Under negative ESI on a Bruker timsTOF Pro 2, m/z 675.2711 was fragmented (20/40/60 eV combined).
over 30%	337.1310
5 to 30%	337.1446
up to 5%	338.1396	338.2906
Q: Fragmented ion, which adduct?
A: [2M-H]-
Q: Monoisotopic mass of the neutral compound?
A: 338.1379
Q: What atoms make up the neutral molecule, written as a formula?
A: C18H18N4O3
